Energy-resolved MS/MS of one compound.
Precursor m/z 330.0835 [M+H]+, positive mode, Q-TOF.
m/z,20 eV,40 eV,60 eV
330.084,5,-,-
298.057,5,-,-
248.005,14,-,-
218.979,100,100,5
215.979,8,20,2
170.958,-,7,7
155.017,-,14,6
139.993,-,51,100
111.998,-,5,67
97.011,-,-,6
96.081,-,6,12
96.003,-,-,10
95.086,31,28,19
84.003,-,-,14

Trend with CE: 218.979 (C7H7O4S2+) dominant early, 139.993 (C6H4O2S+) dominant late.
Fragments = 248.005 C8H10NO4S2+; 218.979 C7H7O4S2+; 215.979 C7H6NO3S2+; 155.017 C7H7O2S+; 139.993 C6H4O2S+; 111.998 C5H4OS+; 96.081 C6H10N+; 95.086 C7H11+
Formula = C14H19NO4S2
Smiles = N1(S(=O)(=O)c2c(C)csc2C(=O)OC)CC2C(C1)C2(C)C
Name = methyl 3-({6,6-dimethyl-3-azabicyclo[3.1.0]hexan-3-yl}sulfonyl)-4-methylthiophene-2-carboxylate
